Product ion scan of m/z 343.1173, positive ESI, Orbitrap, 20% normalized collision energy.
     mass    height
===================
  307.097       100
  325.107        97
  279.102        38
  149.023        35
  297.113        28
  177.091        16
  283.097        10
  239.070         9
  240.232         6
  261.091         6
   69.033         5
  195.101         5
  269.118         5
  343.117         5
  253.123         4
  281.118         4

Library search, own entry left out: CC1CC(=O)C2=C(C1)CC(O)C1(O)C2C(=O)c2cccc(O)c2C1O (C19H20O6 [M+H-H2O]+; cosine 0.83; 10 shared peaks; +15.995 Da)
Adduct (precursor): [M+H-H2O]+
Enter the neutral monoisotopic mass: 360.1209
Formula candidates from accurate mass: C19H20O7 (-0.9 ppm), C14H20F4O6 (+2.7 ppm), C20H24O2S2 (-3.3 ppm), C9H22Cl2N8O3 (+3.9 ppm); 53 CHNOPSFCl formulas within 5 ppm
What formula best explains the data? C19H20O7
Annotate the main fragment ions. 325.107 C19H17O5+; 307.097 C19H15O4+; 297.113 C18H17O4+; 279.102 C18H15O3+; 149.023 C8H5O3+
Which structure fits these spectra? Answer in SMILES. CC1CC(=O)C2C(O)(C1)CC(O)C13OC21C(=O)c1cccc(O)c1C3O
